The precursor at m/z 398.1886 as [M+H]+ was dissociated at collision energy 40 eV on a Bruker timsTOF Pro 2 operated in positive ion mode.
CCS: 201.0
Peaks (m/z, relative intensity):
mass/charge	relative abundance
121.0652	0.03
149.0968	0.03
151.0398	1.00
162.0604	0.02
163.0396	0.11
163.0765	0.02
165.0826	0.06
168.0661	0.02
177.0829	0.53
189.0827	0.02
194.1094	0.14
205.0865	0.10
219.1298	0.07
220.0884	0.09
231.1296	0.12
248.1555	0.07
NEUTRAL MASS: 397.1802
PRECURSOR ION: C22H25FN3O3+
FRAGMENTS: 205.0865 C12H13O3+; 194.1094 C10H13FN3+; 177.0829 C10H10FN2+; 163.0396 C9H7O3+; 151.0398 C8H7O3+
FORMULA: C22H24FN3O3
RDBE: 12
GROUPS: amide; methoxy; benzene ring; imidazole; aryl fluoride
SMILES: COc1ccc(C(=O)NCCc2nc3cc(F)ccc3n2C)c(OCC2CC2)c1
